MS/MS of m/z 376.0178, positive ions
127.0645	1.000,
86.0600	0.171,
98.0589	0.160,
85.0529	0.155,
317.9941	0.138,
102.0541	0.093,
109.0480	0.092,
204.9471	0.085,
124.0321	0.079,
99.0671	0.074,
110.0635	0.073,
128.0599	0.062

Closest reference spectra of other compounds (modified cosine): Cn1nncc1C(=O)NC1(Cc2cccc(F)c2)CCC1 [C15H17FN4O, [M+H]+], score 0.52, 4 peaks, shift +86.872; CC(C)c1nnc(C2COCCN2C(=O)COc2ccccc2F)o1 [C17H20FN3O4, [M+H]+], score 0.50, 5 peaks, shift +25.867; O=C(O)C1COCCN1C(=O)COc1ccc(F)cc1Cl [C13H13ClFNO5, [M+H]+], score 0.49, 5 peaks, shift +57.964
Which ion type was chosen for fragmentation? [M+H]+
Top-ranked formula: C14H15BrFNO5
What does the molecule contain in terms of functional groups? carboxylic acid; amide; benzene ring; morpholine; aryl fluoride; aryl bromide
Connectivity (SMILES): N1(C(=O)COc2ccc(Br)cc2F)CCOC(CC(=O)O)C1
Assigned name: 2-{4-[2-(4-bromo-2-fluorophenoxy)acetyl]morpholin-2-yl}acetic acid
Instrument: Bruker timsTOF Pro 2
Which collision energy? 40 eV
Collision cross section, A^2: 175.9
